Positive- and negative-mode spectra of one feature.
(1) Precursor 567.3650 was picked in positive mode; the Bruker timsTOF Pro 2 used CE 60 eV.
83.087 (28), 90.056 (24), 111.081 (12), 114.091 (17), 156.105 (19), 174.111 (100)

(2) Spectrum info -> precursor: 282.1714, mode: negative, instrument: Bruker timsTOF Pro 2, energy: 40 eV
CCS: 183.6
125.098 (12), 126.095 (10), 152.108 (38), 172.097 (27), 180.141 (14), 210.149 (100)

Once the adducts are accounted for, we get 283.1789 from 567.3650 as [2M+H]+; 283.1787 from 282.1714 as [M-H]-.
Q: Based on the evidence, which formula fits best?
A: C15H25NO4
Q: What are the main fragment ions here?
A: from the [M-H]- precursor, 180.141 C11H18NO-, 152.108 C9H14NO-, 126.095 C7H12NO-, 125.098 C8H13O-
Q: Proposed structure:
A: O=C(O)CCN(C(=O)CC1CCCC1)C1CCOCC1
